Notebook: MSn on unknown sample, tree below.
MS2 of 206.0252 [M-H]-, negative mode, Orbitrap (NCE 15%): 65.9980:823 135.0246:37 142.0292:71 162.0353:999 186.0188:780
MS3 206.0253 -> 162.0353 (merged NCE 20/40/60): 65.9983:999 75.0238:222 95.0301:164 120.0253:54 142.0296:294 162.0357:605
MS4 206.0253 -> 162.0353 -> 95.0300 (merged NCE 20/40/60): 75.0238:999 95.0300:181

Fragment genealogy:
C10H5FNO3- -(CO2)-> C9H5FNO- -(C3HNO)-> C6H4F-
Question: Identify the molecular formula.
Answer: C10H6FNO3
Question: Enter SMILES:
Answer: O=C(O)c1cnoc1-c1ccccc1F
